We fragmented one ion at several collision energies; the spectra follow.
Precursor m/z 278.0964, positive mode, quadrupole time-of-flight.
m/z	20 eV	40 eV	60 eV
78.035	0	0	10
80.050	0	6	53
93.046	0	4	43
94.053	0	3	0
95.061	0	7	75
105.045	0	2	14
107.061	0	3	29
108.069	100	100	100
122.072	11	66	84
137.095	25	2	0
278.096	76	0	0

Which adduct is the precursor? [M+H]+
For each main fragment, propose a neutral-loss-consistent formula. 122.072 C6H8N3+; 108.069 C6H8N2+; 107.061 C6H7N2+; 105.045 C6H5N2+; 95.061 C5H7N2+; 93.046 C5H5N2+; 80.050 C5H6N+; 78.035 C5H4N+
Which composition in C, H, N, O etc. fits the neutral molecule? C13H15N3O2S
Structure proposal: CN(C)c1ccncc1NS(=O)(=O)c1ccccc1
